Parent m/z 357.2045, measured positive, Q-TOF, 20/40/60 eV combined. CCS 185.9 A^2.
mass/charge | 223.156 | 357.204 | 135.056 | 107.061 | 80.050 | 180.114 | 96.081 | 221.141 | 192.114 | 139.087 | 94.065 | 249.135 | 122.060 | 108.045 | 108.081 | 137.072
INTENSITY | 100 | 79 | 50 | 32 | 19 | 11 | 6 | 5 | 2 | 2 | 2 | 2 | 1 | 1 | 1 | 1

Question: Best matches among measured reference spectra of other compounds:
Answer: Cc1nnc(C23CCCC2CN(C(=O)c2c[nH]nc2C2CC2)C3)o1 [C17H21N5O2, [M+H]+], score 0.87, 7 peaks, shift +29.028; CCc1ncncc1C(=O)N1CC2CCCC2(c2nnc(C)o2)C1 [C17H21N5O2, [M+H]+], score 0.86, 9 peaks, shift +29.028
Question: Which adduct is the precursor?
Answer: [M+H]+
Question: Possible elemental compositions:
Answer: C18H24N6O2 (+3.2 ppm), C13H25ClN10 (+5.6 ppm), C15H30F2N2O3S (+7.6 ppm), C26H25F (+9.0 ppm), C20H33FS2 (-10.0 ppm); 48 CHNOPSFCl formulas within 10 ppm
Question: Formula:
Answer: C18H24N6O2
Question: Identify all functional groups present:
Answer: amide; tertiary amine; piperidine; pyrrolidine; pyrazole
Question: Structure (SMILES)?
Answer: Cc1noc(C23CCN(C)CC2CN(C(=O)c2c[nH]nc2C2CC2)C3)n1
